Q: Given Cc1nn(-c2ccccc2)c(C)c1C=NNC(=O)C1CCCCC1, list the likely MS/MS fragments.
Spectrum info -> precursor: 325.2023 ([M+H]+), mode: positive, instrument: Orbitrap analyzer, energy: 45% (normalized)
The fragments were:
up to 5% at m/z 200.118	153.102	95.049	157.076.
5 to 30% at m/z 173.107	128.107	325.202	55.054.
over 30% at m/z 198.103	118.065	215.129	83.085.
